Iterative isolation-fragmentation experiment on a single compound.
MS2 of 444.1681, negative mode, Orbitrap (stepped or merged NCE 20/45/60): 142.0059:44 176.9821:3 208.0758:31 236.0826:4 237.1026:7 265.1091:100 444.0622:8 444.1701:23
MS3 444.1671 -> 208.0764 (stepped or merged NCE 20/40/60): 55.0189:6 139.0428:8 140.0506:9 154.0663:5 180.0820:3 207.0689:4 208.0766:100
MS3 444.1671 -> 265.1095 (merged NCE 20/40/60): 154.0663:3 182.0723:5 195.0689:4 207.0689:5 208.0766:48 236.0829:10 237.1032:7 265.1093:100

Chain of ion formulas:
C24H22N5O4- -(C9H9NO3)-> C15H13N4O-
How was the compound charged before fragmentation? [M-H]-
Formula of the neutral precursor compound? C24H23N5O4
Canonical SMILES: COc1cc(NC(=O)N2CCc3c(nc4cc(-c5ccccc5)[nH]n4c3=O)C2)cc(OC)c1
